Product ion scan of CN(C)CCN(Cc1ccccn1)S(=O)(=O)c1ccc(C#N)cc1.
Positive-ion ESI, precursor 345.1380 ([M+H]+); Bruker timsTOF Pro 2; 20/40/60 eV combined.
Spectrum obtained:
{(72.0814,8) <C4H10N+> / (79.0425,3) <C5H5N+> / (92.0501,11) <C6H6N+> / (106.0656,7) <C7H8N+> / (119.0608,13) <C7H7N2+> / (121.0763,4) <C7H9N2+> / (133.0767,68) <C8H9N2+> / (135.0921,6) <C8H11N2+> / (178.1343,100) <C10H16N3+> / (300.0810,64) <C15H14N3O2S+> / (345.1384,60) <C17H21N4O2S+>}
CCS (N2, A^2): 179.0
